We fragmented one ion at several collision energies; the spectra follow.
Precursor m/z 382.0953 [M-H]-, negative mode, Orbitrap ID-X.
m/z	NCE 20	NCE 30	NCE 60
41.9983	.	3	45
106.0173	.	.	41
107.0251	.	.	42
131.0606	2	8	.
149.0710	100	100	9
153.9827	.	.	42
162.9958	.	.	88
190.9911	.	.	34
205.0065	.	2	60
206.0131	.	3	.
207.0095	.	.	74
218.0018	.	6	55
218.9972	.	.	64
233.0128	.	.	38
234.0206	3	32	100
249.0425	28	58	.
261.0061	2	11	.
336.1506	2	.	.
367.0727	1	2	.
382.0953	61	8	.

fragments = 261.0061 C12H6ClN2O3-; 249.0425 C12H10ClN2O2-; 233.0128 C11H6ClN2O2-; 218.0018 C11H5ClNO2-; 205.0065 C11H6ClO2-; 190.9911 C10H4ClO2-; 162.9958 C9H4ClO-; 107.0251 C5H3N2O-
formula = C20H18ClN3O3
smiles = COc1ccc(-c2ccc(C=NNC(=O)CNc3ccccc3)o2)cc1Cl
